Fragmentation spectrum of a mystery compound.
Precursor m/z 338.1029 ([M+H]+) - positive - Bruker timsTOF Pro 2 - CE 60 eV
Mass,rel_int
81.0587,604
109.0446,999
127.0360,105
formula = C17H17F2NO2S
smiles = O=S(=O)(Cc1c(F)cccc1F)NC1(Cc2ccccc2)CC1
